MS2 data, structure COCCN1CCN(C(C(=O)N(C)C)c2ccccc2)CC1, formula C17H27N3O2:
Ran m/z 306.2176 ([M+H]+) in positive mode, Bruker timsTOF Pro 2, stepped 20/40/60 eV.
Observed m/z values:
91.055; 18 <C7H7+>
97.077; 14 <C5H9N2+>
99.093; 11 <C5H11N2+>
118.066; 5 <C8H8N+>
134.097; 66 <C9H12N+>
142.111; 21 <C7H14N2O+>
233.166; 100 <C14H21N2O+>
306.218; 83 <C17H28N3O2+>
Collision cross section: 173.7
